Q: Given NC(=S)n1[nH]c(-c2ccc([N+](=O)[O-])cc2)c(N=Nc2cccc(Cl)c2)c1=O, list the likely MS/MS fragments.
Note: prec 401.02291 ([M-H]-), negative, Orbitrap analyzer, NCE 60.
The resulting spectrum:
{"mz": [41.99813, 45.99303, 57.97526, 115.02988, 118.02964, 126.01135, 130.02962, 131.03752, 145.02924, 146.02466, 160.02777, 161.03552],
 "I": [100.0, 6.8, 43.1, 2.4, 2.2, 37.2, 15.5, 6.2, 6.2, 3.0, 10.8, 31.7]}
